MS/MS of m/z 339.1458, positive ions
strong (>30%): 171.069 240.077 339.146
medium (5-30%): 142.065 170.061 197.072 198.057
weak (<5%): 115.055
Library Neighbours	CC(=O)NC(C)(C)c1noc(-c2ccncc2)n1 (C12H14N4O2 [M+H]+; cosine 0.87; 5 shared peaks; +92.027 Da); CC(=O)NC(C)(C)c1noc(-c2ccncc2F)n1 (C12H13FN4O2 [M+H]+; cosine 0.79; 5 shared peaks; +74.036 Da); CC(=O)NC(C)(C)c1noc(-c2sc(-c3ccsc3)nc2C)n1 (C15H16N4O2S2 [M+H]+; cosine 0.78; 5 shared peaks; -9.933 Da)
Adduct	[M+H]+
Neutral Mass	338.1379
Candidate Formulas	C15H19FN4O4 (-1.5 ppm), C18H18N4O3 (+1.9 ppm), C9H21F3N4O6 (-8.3 ppm); 54 CHNOPSFCl formulas within 10 ppm
Formula	C18H18N4O3
Fragments	240.077 C13H10N3O2+, 170.061 C11H8NO+, 142.065 C10H8N+
Smiles	CC(=O)NC(C)(C)c1noc(-c2cccc(Oc3ccncc3)c2)n1
Instrument	Bruker timsTOF Pro 2
Collision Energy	20/40/60 eV combined
Ccs	193.8
